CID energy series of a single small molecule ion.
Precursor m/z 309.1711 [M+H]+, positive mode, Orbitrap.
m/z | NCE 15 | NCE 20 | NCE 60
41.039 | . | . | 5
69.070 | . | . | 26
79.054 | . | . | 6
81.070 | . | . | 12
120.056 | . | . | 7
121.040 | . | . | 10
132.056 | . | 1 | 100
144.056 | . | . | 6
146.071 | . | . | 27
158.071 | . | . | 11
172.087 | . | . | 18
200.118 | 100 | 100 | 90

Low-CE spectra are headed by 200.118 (C12H14N3+); high-CE spectra are headed by 132.056 (C7H6N3+).
FRAGMENTS: 200.118 C12H14N3+, 172.087 C10H10N3+, 158.071 C9H8N3+, 146.071 C8H8N3+, 132.056 C7H6N3+, 81.070 C6H9+, 69.070 C5H9+
FORMULA: C18H20N4O
SMILES: Cc1cccnc1OCC1CCN(c2cccc(C#N)n2)CC1
